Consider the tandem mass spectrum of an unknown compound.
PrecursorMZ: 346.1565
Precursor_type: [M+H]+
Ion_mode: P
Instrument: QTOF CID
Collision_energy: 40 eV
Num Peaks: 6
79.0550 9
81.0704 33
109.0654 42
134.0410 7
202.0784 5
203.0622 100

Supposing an [M+H]+ ion, M works out to 346.1565 - 1.0073 = 345.1492 Da.
formula_candidates=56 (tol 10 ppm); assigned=C18H20FN3O3; error=+1.0 ppm; rdbe=10
Identify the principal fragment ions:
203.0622 C11H8FN2O+, loss of C7H13NO2
202.0784 C11H9FN3+, loss of C7H12O3
81.0704 C6H9+, loss of C12H12FN3O3
Substructure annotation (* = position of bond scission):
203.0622 *C(=O)c1cc(-c2ccc(F)cc2)n(C)n1
81.0704 *C1CCCCC1*
Top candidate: rac-(1R,2S)-2-[5-(4-fluorophenyl)-1-methyl-1H-pyrazole-3-amido]cyclohexane-1-carboxylic acid, C18H20FN3O3, SMILES n1c(C(=O)NC2CCCCC2C(=O)O)cc(-c2ccc(F)cc2)n1C
